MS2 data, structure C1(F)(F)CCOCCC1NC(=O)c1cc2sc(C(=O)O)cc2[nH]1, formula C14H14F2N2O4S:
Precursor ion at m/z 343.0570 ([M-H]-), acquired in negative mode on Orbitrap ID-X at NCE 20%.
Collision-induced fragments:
229.044 6
259.055 10
273.034 3
303.045 12
323.051 35
343.057 100
